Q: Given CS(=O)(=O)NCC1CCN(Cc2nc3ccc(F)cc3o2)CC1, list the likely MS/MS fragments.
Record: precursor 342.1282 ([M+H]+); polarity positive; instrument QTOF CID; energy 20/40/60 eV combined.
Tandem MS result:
# MZ;I [%];assignment
205.1015;100;
342.1291;37;C15H21FN3O3S+
110.0970;8;C7H12N+
82.0660;7;C5H8N+
96.0813;4;C6H10N+
84.0816;3;C5H10N+
160.0433;3;
98.0970;3;C6H12N+
126.1158;2;C7H14N2+
162.0591;2;C6H12NO2S+
